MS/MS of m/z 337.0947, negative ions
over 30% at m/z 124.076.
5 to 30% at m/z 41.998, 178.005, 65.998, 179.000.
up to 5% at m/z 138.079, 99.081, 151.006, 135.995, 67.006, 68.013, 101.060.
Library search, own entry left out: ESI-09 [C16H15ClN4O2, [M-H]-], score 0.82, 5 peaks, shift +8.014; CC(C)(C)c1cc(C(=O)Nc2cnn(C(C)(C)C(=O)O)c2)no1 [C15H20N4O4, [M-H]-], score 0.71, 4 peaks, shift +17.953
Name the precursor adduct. [M-H]-
Candidate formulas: C10H14N10O2S (-0.6 ppm), C18H10N8 (-2.6 ppm), C16H19ClN2O4 (-4.0 ppm); 39 CHNOPSFCl formulas within 5 ppm
Molecular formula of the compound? C16H19ClN2O4
Deduce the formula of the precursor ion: C16H18ClN2O4-
Can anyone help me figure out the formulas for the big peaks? 178.005 C9H5ClNO-; 124.076 C7H10NO-; 41.998 CNO-
What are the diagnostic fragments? 41.998 = cyanate
Which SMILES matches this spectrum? COC(=O)C1=NN(C(=O)c2cccc(Cl)c2)C(O)(C(C)(C)C)C1
Instrument: Orbitrap ID-X
Which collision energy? NCE 60
